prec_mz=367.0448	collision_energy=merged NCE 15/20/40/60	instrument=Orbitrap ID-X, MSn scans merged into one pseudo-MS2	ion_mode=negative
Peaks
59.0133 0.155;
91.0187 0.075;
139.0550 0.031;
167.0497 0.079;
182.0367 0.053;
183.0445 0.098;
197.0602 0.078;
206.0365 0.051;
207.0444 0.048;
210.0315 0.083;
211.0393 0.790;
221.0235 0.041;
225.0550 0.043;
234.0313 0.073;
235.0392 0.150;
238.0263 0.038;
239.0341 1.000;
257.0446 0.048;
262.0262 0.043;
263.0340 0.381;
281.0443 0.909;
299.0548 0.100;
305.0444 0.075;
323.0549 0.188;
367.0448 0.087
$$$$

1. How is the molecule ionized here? [M-H]-
2. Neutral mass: 368.0532
3. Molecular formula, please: C19H12O8
4. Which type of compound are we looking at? Anthracenes / Anthracenecarboxylic acids and derivatives
5. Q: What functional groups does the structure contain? carboxylic acid, ester, ketone, benzene ring
6. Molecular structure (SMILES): CC(=O)Oc1cccc2c1C(=O)c1c(OC(C)=O)cc(C(=O)O)cc1C2=O
7. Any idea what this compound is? Diacerein
